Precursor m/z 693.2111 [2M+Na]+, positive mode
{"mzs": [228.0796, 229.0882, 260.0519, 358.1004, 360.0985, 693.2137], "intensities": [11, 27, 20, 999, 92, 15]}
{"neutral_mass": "335.1104", "formula": "C16H18FN3O2S", "precursor_ion": "C32H36F2N6NaO4S2+", "smiles": "Cc1nc(CSC2CCCN(c3ccc(F)cc3C)C2=O)no1", "instrument": "Bruker timsTOF Pro 2", "collision_energy": "20/40/60 eV combined", "ccs": "240.8"}
